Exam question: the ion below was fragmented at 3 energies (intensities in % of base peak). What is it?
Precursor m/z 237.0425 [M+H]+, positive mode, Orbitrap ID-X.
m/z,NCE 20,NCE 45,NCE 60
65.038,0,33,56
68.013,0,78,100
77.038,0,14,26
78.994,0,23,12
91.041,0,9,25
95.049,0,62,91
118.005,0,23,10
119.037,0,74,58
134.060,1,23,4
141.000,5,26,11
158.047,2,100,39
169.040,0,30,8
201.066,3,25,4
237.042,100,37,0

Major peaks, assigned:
201.066 C11H9N2O2+; 169.040 C10H5N2O+; 158.047 C9H6N2O+; 77.038 C6H5+
Formula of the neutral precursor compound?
C11H9ClN2O2
So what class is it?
Diazines / Pyridazines and derivatives
Assigned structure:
COc1cc(Cl)nn(-c2ccccc2)c1=O
